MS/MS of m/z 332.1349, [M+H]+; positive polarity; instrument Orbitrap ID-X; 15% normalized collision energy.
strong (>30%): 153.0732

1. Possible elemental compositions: C15H25NO3S2 (+0.1 ppm), C11H22FNO9 (-0.7 ppm), C16H18FN5S (+2.8 ppm), C10H20F3N5O2S (-4.1 ppm), C14H20F2N3O2P (+4.5 ppm); 26 CHNOPSFCl formulas within 5 ppm
2. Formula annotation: C15H25NO3S2
3. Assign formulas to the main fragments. 153.0732 C9H13S+
4. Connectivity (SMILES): CC(C)(C)c1ccc(CNCC2(O)CCS(=O)(=O)CC2)s1
